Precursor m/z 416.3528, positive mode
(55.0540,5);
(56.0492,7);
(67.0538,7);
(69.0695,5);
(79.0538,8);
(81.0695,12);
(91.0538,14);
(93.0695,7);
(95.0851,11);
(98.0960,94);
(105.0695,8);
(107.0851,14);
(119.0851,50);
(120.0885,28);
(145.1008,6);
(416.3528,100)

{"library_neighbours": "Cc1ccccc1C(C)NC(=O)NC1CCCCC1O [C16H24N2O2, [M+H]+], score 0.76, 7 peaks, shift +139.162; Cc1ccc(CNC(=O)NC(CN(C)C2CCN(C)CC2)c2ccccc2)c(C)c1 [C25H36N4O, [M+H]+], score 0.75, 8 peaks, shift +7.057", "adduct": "[M+H]+", "formula": "C27H45NO2", "fragments": "119.0851 C9H11+, 98.0960 C6H12N+, 91.0538 C7H7+", "name": "Hupehenine", "smiles": "CC1CCC2C(C)C3CCC4C(CC5C4CC(O)C4CC(O)CCC45C)C3CN2C1", "main_family": "Liliaceae", "instrument": "Orbitrap ID-X", "collision_energy": "merged NCE 20/60/75"}
